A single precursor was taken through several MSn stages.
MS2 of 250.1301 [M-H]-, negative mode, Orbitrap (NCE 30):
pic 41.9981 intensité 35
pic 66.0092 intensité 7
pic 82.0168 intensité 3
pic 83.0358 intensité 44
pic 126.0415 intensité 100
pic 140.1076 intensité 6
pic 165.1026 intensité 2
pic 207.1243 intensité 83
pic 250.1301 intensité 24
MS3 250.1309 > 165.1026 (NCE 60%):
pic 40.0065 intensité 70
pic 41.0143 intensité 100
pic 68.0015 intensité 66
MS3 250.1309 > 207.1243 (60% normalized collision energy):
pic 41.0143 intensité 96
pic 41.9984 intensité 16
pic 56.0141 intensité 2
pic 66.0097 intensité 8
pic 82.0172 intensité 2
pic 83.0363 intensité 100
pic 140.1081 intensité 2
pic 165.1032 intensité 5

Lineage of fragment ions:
C11H16N5O2- -(CHNO)-> C10H15N4O-
Q: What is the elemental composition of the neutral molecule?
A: C11H17N5O2
Q: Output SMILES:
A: C1CCC(CCC(=O)Nc2n[nH]nc2C(N)=O)C1
